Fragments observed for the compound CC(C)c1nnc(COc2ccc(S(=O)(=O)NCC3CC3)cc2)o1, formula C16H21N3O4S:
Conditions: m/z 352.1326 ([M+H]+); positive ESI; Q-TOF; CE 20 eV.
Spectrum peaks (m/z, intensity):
(83.0741 4)|(111.0680 2)|(125.0716 10) = C6H9N2O+|(126.0791 5) = C6H10N2O+|(137.0717 4)|(152.0951 11)|(156.9964 6) = C6H5O3S+|(165.1031 7)|(180.1265 31)|(217.0976 13) = C12H13N2O2+|(272.1527 4)|(281.0596 100) = C12H13N2O4S+|(298.0861 11) = C12H16N3O4S+|(299.0717 10)|(352.1333 65) = C16H22N3O4S+
